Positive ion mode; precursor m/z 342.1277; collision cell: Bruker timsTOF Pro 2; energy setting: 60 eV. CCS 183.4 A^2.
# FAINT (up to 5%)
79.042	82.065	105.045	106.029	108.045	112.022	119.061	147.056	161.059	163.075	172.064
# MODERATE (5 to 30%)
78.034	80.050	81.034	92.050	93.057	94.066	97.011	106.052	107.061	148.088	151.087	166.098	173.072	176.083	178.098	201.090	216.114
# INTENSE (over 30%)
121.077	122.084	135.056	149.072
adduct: [M+H]+
formula: C18H19N3O2S
smiles: CN(C)c1ccc(C(=O)N(Cc2ccco2)Cc2cccs2)cn1
